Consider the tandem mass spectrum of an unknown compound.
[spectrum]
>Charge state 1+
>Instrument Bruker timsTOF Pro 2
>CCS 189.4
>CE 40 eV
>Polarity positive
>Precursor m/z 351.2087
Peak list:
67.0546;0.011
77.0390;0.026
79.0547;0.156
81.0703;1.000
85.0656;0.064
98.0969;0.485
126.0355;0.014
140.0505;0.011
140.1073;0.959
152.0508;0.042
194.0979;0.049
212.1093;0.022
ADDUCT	[M+H]+
NEUTRAL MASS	350.2006
PRECURSOR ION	C19H28FN2O3+
FRAGMENTS	140.1073 C8H14NO+, 98.0969 C6H12N+, 85.0656 C5H9O+, 81.0703 C6H9+, 79.0547 C6H7+
DIAGNOSTIC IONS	77.0390 = phenyl
FORMULA	C19H27FN2O3
RDBE	7
GROUPS	amide; aniline nitrogen; benzene ring; aryl fluoride
SMILES	c1(NC2CCC(NC(C)=O)CC2)cc(F)ccc1OCC1CCCO1
